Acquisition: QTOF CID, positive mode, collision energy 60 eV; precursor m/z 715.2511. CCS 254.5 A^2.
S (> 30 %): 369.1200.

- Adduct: [2M+Na]+
- Neutral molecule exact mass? 346.1304
- Write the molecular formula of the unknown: C16H18F4N2O2
